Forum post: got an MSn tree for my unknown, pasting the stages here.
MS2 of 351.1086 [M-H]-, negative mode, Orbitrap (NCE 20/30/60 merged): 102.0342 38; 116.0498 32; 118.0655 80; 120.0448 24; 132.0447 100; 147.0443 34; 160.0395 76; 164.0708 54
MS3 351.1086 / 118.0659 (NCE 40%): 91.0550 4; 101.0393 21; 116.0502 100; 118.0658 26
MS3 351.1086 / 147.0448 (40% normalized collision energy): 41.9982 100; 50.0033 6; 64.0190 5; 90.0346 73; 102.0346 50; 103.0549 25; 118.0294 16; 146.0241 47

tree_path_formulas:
C18H15N4O4-, minus C10H7N3O4 gives C8H8N-
C18H15N4O4-, minus C9H8N4O2 gives C9H7O2-
Q: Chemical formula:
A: C18H16N4O4
Q: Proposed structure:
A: O=C(Cn1nnc2ccccc2c1=O)NC(Cc1ccccc1)C(=O)O
Q: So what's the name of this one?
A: (2S)-2-[[2-(4-oxo-1,2,3-benzotriazin-3-yl)acetyl]amino]-3-phenylpropanoic acid
